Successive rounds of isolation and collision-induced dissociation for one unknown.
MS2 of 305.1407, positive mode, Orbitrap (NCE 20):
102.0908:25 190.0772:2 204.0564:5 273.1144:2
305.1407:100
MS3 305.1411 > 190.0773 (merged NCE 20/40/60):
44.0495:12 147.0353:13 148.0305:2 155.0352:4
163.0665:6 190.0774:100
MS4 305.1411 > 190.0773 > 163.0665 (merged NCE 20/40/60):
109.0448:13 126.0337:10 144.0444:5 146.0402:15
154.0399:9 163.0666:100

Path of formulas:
C15H18FN4O2+ -(C5H9NO2)-> C10H9FN3+ -(CHN)-> C9H8FN2+
1. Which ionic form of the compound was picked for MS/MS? [M+H]+
2. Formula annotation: C15H17FN4O2
3. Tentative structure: C(COC)N1CCN(c2ncnc3cccc(F)c23)CC1=O
